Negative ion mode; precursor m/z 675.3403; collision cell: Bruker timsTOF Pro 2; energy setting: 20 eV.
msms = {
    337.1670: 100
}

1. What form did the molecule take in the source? [2M-H]-
2. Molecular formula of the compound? C19H22N4O2
3. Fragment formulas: 337.1670 C19H21N4O2-
